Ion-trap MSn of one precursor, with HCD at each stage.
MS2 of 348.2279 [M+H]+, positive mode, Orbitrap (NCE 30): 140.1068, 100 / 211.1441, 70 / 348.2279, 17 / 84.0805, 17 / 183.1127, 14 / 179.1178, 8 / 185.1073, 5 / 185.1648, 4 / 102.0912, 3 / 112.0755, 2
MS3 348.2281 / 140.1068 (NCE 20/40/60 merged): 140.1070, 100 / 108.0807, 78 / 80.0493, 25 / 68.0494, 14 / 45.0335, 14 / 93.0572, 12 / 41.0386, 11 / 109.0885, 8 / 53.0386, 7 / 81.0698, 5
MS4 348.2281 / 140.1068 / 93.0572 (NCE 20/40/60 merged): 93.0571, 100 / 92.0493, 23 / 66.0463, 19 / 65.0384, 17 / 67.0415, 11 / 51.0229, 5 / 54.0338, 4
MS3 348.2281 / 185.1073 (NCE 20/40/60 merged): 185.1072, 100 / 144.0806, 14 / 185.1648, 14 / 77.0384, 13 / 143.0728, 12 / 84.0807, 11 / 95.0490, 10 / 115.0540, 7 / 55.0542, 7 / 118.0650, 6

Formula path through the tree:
C19H30N3O3+, minus C11H16N2O2 gives C8H14NO+, minus C2H7O gives C6H7N+
C19H30N3O3+, minus C7H17NO3 gives C12H13N2+
Molecular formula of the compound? C19H29N3O3. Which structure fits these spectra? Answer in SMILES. CCOc1ccccc1NC(=O)N1CCC(N2CCC(OC)C2)CC1.
